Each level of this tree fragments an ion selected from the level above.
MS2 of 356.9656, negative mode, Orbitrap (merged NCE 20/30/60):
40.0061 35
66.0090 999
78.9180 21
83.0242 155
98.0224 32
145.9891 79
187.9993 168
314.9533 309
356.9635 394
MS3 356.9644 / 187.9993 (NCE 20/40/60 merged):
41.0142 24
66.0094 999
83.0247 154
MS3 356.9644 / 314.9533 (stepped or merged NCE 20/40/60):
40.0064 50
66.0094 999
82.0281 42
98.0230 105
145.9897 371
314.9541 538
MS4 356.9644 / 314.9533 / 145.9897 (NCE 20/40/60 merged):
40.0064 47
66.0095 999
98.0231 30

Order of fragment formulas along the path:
C11H10BrN4O3S-, minus C2H2O gives C9H8BrN4O2S-, minus C7H6Br gives C2H2N4O2S-
Identify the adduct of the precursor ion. [M-H]-. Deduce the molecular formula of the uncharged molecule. C11H11BrN4O3S. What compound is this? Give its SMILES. C(c1ccc(Br)cc1)S(=O)(=O)c1nc(NC(C)=O)n[nH]1.
